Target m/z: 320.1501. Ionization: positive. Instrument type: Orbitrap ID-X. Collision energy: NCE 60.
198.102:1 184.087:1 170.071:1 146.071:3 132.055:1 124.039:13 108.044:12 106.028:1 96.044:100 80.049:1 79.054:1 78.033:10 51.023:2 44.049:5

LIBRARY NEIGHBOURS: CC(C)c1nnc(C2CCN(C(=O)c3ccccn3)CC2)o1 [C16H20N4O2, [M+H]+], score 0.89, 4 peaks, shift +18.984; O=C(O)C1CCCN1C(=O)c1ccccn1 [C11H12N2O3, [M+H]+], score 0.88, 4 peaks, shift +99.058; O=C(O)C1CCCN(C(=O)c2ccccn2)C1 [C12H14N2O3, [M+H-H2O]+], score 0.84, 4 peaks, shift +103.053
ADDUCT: [M+H]+
FORMULA: C18H17N5O
FRAGMENTS: 108.044 C6H6NO+; 96.044 C5H6NO+; 78.033 C5H4N+; 44.049 C2H6N+
SMILES: N#Cc1ccc(N2CC3CN(C(=O)c4ccccn4)CC3C2)nc1
